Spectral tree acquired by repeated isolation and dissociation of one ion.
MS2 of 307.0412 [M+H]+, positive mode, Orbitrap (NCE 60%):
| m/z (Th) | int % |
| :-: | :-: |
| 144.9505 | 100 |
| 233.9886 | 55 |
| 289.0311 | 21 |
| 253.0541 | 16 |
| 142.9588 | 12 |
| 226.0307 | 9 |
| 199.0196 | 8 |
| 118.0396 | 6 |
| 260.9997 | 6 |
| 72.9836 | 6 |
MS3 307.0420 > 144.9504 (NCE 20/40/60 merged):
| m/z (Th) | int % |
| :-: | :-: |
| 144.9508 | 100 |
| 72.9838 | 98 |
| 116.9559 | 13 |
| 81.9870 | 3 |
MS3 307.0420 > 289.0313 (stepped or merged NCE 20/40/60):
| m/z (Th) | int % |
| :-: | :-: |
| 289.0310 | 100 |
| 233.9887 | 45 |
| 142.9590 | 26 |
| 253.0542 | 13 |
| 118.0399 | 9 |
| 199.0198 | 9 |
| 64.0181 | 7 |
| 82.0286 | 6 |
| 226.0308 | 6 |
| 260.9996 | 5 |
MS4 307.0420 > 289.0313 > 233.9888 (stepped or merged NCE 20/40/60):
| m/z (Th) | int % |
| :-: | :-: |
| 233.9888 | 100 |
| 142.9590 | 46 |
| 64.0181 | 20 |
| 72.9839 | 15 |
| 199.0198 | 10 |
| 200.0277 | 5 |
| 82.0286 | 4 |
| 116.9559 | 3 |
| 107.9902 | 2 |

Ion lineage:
C13H12ClN4OS+ -(C8H10N4)-> C5H2ClOS+
C13H12ClN4OS+ -(H2O)-> C13H10ClN4S+ -(C3H5N)-> C10H5ClN3S+
Formula: C13H11ClN4OS
Top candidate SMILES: CCc1nc2c(NC(=O)c3ccc(Cl)s3)cccn2n1
Structure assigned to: 5-CHLORO-N-{2-ETHYL-[1,2,4]TRIAZOLO[1,5-A]PYRIDIN-8-YL}THIOPHENE-2-CARBOXAMIDE
